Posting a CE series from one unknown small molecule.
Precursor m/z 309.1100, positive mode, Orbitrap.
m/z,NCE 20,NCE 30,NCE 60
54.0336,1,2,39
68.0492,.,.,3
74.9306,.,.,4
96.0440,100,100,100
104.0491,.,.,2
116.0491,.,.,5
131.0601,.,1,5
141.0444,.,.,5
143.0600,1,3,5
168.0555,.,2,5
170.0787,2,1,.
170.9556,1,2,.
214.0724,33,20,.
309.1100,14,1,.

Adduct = [M+H]+
Fragments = 214.0724 C10H8N5O+; 96.0440 C5H6NO+; 54.0336 C3H4N+
Formula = C15H12N6O2
Smiles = c1nc2c(nnn2-c2ccccc2)c(=O)n1Cc1ncc(C)o1
Name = 6-[(5-methyl-1,3-oxazol-2-yl)methyl]-3-phenyl-3H,6H,7H-[1,2,3]triazolo[4,5-d]pyrimidin-7-one
